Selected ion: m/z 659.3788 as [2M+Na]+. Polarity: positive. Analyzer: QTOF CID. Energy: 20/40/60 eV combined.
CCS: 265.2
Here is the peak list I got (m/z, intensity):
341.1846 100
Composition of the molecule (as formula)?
C18H26N2O3
Product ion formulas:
341.1846 C18H26N2NaO3+
